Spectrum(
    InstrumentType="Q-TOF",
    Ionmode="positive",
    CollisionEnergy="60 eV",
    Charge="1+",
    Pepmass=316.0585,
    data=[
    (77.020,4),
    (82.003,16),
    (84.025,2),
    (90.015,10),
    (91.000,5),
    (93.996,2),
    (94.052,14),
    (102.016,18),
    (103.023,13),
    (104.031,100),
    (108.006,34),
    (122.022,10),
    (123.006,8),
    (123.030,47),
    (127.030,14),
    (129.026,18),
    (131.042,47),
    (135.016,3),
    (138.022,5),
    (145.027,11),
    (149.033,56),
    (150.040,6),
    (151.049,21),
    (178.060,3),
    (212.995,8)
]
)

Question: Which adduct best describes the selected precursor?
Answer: [M+H]+
Question: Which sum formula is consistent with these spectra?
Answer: C9H12F3N3O4S
Question: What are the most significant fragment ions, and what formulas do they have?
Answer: 151.049 C5H6F3N2+, 149.033 C5H4F3N2+, 131.042 C5H5F2N2+
Question: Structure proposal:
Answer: CC(C(=O)O)N(C)S(=O)(=O)c1c(C(F)(F)F)cnn1C
Question: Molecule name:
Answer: 2-[N-methyl-1-methyl-4-(trifluoromethyl)-1H-pyrazole-5-sulfonamido]propanoic acid
